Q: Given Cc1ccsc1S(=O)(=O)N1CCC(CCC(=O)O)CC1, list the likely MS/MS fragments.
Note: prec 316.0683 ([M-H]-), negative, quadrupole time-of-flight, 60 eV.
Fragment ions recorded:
above 30% of base peak: [97.0121 [C5H5S-]; 77.9660 [NO2S-]; 175.9847 [C5H6NO2S2-]]
5-30%: [70.9968; 96.0036 [C5H4S-]]
below 5%: [160.9738 [C5H5O2S2-]]
CCS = 170.0
